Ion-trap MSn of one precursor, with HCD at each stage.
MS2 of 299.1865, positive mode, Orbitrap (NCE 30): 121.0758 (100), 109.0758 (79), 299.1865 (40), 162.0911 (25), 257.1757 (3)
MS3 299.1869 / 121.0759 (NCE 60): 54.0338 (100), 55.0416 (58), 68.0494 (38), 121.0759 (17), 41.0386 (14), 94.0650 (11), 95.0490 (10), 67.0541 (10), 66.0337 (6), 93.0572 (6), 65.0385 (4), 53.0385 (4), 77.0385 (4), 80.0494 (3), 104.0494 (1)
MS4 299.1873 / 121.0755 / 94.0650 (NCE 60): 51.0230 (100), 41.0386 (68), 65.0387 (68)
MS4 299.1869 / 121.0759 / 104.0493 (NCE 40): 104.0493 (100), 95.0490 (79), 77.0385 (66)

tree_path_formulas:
C17H23N4O+, minus C10H14N2O gives C7H9N2+, minus CHN gives C6H8N+
C17H23N4O+, minus C10H14N2O gives C7H9N2+, minus H3N gives C7H6N+
Question: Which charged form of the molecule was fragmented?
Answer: [M+H]+
Question: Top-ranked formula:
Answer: C17H22N4O
Question: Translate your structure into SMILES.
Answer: CC(=O)Nc1cccc(C(C)NCc2cnc3n2CCC3)c1
